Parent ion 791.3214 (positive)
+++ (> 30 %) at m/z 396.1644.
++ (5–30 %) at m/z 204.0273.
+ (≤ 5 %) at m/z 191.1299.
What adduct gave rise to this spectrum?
[2M+H]+
Exact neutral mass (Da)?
395.1569
Which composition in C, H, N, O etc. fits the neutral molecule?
C18H20F3N5O2
Structure, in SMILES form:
O=C(c1ccc(OCC(F)(F)F)nc1)N1CCC(c2nnc3n2CCC3)CC1
MS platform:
Bruker timsTOF Pro 2
Collision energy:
60 eV
CCS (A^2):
265.7
